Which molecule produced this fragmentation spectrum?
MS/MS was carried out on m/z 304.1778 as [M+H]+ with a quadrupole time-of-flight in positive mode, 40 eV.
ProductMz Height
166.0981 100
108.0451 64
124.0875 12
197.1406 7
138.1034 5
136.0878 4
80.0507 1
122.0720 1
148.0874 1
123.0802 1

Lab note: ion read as [M+H]+, so M = 304.1778 - 1.0073 = 303.1705 Da.
Taking C15H21N5O2 from the 16 candidates at 10 ppm (+3.3 ppm error, RDBE 8).
Key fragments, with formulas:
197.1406 C9H17N4O+, loss of C6H5NO
166.0981 C8H12N3O+, loss of C7H10N2O
138.1034 C7H12N3+, loss of C8H10N2O2
124.0875 C6H10N3+, loss of C9H12N2O2
108.0451 C6H6NO+, loss of C9H16N4O
Conclusion: N,2-dimethyl-N-{[(2S,3S)-3-(3-methyl-1H-1,2,4-triazol-5-yl)oxolan-2-yl]methyl}-1H-pyrrole-3-carboxamide, C15H21N5O2, Cc1n[nH]c(C2CCOC2CN(C)C(=O)c2cc[nH]c2C)n1.
